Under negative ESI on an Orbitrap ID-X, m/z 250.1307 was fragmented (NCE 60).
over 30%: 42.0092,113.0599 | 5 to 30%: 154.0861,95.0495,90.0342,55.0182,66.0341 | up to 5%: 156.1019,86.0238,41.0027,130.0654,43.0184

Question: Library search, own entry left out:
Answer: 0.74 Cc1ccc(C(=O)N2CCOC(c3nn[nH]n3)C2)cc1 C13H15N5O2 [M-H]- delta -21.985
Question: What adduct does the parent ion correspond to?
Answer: [M-H]-
Question: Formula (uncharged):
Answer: C11H17N5O2
Question: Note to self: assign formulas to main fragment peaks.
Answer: 41.0027 C2HO-
Question: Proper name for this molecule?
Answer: 4-[(1S)-2,2-dimethylcyclopropanecarbonyl]-2-(1H-1,2,3,4-tetrazol-5-yl)morpholine
Question: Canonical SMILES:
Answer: CC1(C)CC1C(=O)N1CCOC(c2nn[nH]n2)C1
